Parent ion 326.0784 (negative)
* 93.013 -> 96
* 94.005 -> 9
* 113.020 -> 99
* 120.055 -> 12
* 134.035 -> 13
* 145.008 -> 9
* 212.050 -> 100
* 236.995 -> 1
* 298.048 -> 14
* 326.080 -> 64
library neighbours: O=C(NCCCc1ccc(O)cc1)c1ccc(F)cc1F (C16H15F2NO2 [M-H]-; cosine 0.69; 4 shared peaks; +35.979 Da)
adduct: [M-H]-
formula: C14H15F2N3O2S
smiles: Cn1nccc1S(=O)(=O)NC1(c2c(F)cccc2F)CCC1
instrument: Bruker timsTOF Pro 2
collision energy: 20/40/60 eV combined
ccs: 171.7
